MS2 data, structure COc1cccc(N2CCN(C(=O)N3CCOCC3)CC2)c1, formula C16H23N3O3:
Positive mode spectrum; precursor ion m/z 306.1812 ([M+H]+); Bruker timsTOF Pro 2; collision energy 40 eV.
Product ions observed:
70.030	28	C3H4NO+
107.050	2	C7H7O+
114.056	100	C5H8NO2+
134.061	7	C8H8NO+
135.069	4	C8H9NO+
136.076	5	C8H10NO+
146.062	2	C9H8NO+
148.077	24	C9H10NO+
149.084	62	C9H11NO+
150.092	25	C9H12NO+
157.098	3	C7H13N2O2+
161.085	7	C10H11NO+
162.092	8	C10H12NO+
174.092	7	C11H12NO+
176.108	22	C11H14NO+
177.106	10
190.111	18	C11H14N2O+
191.118	14	C11H15N2O+
204.091	3	C11H12N2O2+
219.113	80	C12H15N2O2+
Collision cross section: 172.8
